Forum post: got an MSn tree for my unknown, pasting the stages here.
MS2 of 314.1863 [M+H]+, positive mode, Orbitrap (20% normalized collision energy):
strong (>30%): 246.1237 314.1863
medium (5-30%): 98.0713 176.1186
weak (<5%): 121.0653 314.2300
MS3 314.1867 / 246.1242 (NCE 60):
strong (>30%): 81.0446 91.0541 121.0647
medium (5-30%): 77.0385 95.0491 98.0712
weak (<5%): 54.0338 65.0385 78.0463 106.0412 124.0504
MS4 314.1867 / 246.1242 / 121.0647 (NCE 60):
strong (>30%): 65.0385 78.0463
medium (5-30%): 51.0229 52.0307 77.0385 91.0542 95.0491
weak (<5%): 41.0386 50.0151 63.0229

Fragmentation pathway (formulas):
C18H24N3O2+, minus C5H8 gives C13H16N3O2+, minus C5H7N3O gives C8H9O+
Which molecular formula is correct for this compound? C18H23N3O2. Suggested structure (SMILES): COc1cccc(CC(=O)Nc2cnn(C3CCCC3)c2C)c1.
